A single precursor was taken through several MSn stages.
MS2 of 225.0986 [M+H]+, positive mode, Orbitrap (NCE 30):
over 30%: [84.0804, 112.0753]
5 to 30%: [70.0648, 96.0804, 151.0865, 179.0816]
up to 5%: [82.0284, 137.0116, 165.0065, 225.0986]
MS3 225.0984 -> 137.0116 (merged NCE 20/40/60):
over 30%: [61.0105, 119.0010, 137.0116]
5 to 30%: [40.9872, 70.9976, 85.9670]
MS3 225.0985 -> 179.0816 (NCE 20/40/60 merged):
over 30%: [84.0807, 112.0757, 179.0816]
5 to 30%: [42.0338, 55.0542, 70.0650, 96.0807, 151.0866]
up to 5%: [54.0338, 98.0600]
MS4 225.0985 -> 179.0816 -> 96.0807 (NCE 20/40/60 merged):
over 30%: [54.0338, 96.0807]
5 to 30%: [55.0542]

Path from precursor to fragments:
C9H13N4O3+ -(H2N2O)-> C9H11N2O2+ -(C3HNO2)-> C6H10N+
{"formula": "C9H12N4O3", "smiles": "O=C(O)c1cn(CC(=O)N2CCCC2)nn1", "name": "1-[2-oxo-2-(pyrrolidin-1-yl)ethyl]-1H-1,2,3-triazole-4-carboxylic acid"}
